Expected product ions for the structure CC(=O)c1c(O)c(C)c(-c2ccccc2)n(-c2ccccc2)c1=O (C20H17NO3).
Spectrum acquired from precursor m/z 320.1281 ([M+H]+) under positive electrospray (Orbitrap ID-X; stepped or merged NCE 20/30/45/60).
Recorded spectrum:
**abundant (over 30%)** 302.1174 [C20H16NO2+]; 320.1277 [C20H18NO3+]
**less abundant (5 to 30%)** 153.0694; 180.0803 [C13H10N+]; 190.1337; 236.1066 [C16H14NO+]
**low abundance (up to 5%)** 67.0174; 105.0330; 117.0693; 130.0645; 142.0647; 224.0703 [C14H10NO2+]; 226.0860 [C14H12NO2+]; 274.1224 [C19H16NO+]
